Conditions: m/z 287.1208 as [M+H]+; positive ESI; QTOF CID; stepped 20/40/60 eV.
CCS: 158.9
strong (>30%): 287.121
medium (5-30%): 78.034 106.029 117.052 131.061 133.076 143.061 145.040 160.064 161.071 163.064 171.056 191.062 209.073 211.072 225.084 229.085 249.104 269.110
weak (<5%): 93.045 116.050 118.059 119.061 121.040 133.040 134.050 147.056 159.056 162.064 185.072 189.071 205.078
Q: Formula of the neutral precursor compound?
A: C13H16F2N2O3
Q: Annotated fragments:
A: 269.110 C13H15F2N2O2+; 191.062 C10H8FN2O+; 161.071 C9H9N2O+
Q: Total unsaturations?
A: 6
Q: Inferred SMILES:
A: CC1CN(c2ncccc2C(=O)O)CC(C)(C(F)F)O1
